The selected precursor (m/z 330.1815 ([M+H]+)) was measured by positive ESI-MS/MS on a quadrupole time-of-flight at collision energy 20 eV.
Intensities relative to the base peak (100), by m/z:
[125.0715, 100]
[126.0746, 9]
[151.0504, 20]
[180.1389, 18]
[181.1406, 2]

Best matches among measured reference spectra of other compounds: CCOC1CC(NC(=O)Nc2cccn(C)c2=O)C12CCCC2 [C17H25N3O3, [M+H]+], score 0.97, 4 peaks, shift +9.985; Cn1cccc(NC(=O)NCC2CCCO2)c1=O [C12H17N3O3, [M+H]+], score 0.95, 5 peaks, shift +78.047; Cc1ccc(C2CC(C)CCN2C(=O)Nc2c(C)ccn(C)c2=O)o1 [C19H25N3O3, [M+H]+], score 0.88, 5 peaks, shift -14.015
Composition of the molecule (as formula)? C18H23N3O3
Write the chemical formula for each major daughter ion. 180.1389 C11H18NO+, 151.0504 C7H7N2O2+, 125.0715 C6H9N2O+
Proposed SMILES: COc1ccc(CC(C)CNC(=O)Nc2cccn(C)c2=O)cc1
